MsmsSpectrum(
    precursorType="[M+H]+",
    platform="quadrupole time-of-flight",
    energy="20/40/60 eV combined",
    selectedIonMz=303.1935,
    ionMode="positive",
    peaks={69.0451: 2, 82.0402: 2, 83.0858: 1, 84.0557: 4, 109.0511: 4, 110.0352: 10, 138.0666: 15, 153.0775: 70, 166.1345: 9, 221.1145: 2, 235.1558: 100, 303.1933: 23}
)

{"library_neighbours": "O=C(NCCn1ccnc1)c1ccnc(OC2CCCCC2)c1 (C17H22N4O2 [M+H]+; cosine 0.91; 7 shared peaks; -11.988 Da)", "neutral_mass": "302.1855", "candidate_formulas": "C15H22N6O (+2.4 ppm), C17H28F2S (-5.8 ppm), C10H22F4N6 (+6.7 ppm); 16 CHNOPSFCl formulas within 10 ppm", "formula": "C15H22N6O", "fragments": "235.1558 C12H19N4O+, 166.1345 C9H16N3+, 153.0775 C6H9N4O+, 138.0666 C6H8N3O+, 110.0352 C4H4N3O+, 109.0511 C4H5N4+, 84.0557 C3H6N3+", "smiles": "O=C(NCCn1ccnc1)Nc1ccnn1C1CCCCC1"}
